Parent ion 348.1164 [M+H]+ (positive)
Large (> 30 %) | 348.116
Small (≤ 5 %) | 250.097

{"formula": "C20H17N3OS", "smiles": "c12cc(C)ccc1nc(-c1ccc(NC(=O)Cc3cccs3)cc1)[nH]2", "instrument": "Orbitrap ID-X", "collision_energy": "20% (normalized)"}
